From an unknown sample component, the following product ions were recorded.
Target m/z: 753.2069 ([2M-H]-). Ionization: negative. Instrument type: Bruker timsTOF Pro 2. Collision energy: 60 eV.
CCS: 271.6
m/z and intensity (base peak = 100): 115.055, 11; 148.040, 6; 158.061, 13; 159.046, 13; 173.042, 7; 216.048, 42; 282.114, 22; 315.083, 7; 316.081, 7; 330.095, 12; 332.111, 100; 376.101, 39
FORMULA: C19H17F2NO5
SMILES: COc1ccc(C(=O)NC2(C(=O)O)Cc3ccccc3C2)cc1OC(F)F
